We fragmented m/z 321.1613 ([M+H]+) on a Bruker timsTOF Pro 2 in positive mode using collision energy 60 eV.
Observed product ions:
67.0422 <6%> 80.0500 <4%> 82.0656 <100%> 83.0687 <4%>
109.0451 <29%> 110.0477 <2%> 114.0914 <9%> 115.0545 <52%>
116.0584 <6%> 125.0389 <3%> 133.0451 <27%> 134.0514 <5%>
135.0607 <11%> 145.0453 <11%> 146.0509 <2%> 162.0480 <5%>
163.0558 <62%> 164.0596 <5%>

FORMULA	C17H21FN2O3
PRECURSOR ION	C17H22FN2O3+
DIAGNOSTIC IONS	109.0451 = fluorobenzyl
SMILES	C1(OC)CC(C(=O)NCc2oc3ccc(F)cc3c2C)N(C)C1
NAME	(2S,4S)-N-[(5-fluoro-3-methyl-1-benzofuran-2-yl)methyl]-4-methoxy-1-methylpyrrolidine-2-carboxamide
